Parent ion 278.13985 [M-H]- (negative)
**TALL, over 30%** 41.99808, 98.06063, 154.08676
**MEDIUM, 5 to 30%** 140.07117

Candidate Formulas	C15H21NO4 (+0.2 ppm), C13H23F2NOS (+1.0 ppm), C10H22ClN5O2 (+3.3 ppm), C9H22N5O3P (+3.9 ppm); 8 CHNOPSFCl formulas within 5 ppm
Formula	C15H21NO4
Fragments	154.08676 C8H12NO2-, 98.06063 C5H8NO-, 41.99808 CNO-
Smiles	O=C(NC1CC=CCC1C(=O)O)C1CCC2CC1CO2
Instrument	Orbitrap ID-X
Collision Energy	60% (normalized)
